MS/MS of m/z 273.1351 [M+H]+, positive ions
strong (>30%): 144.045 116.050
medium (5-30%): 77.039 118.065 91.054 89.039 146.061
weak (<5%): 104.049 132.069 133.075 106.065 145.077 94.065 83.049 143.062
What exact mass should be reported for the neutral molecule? 272.1273. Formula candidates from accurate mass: C6H18ClFN8O (+0.8 ppm), C14H16N4O2 (+1.8 ppm), C11H17FN4O3 (-2.4 ppm); 20 CHNOPSFCl formulas within 10 ppm. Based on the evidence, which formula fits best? C14H16N4O2. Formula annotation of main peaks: 77.039 C6H5+. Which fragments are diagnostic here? 77.039 = phenyl. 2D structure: O=C(NCC1CCOC1)c1cn(-c2ccccc2)nn1. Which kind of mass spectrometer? Bruker timsTOF Pro 2. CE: 40 eV. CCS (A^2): 163.9.
